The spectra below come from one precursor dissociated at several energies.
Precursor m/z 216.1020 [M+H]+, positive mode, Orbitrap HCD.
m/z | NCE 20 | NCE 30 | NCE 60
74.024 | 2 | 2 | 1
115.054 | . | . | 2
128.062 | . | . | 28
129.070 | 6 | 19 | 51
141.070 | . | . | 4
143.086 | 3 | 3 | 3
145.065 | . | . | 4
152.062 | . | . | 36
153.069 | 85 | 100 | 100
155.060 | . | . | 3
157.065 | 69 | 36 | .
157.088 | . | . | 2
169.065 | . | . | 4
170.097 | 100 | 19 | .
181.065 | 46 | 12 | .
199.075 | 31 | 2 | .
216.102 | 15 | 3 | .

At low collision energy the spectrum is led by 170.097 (C12H12N+); at high energy, 153.069 (C12H9+) takes over.
1. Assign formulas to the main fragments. 199.075 C13H11O2+; 181.065 C13H9O+; 170.097 C12H12N+; 153.069 C12H9+; 152.062 C12H8+; 129.070 C10H9+; 128.062 C10H8+
2. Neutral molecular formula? C13H13NO2
3. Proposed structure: c12ccccc1cccc2CC(N)C(=O)O
